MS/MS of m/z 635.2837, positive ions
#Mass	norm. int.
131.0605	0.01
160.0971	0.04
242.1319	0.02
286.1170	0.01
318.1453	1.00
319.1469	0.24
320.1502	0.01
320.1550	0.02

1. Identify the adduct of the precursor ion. [2M+H]+
2. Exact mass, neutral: 317.1376
3. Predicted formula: C16H19N3O4
4. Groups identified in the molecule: carboxylic acid, amide, methoxy, pyridine, pyrrolidine
5. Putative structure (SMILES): COCC1(C(=O)O)CCCN1C(=O)Cc1c[nH]c2ncccc12
6. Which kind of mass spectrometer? Bruker timsTOF Pro 2
7. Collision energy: 40 eV
8. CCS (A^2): 241.5
